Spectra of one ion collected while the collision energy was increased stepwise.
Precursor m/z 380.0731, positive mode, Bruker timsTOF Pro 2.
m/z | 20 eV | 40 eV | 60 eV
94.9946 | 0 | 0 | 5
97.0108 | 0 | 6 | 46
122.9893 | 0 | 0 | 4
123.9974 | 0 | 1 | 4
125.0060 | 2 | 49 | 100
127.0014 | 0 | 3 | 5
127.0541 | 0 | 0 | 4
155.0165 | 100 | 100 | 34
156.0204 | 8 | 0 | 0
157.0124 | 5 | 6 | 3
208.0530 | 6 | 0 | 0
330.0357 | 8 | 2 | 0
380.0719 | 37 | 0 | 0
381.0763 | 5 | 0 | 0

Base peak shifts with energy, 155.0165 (C7H7O2S+) first, then 125.0060 (C6H5OS+) at the top of the ramp.
Precursor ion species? [M+H]+. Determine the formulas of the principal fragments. 155.0165 C7H7O2S+, 125.0060 C6H5OS+, 97.0108 C5H5S+. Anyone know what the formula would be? C18H18ClNO4S. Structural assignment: COCc1csc(C(=O)N2CC(C(=O)O)C(c3ccc(Cl)cc3)C2)c1.
